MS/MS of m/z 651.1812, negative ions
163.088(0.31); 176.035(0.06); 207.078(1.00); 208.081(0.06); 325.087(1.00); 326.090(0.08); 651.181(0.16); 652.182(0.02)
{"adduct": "[2M-H]-", "formula": "C14H18N2O5S", "smiles": "CN(C(=O)NCc1cccc(C(=O)O)c1)C1CCS(=O)(=O)C1", "instrument": "Bruker timsTOF Pro 2", "collision_energy": "stepped 20/40/60 eV", "ccs": "246.3"}
